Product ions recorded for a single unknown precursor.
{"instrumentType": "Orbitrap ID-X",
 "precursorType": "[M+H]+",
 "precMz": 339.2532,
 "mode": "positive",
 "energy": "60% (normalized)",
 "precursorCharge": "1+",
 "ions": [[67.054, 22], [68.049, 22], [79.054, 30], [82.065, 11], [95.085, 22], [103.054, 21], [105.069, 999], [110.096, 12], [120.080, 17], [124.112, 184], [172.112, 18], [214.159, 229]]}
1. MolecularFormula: C21H30N4
2. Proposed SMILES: n1nn(C2CC3CCC(C2)N3CCc2ccccc2)cc1C(C)(C)C
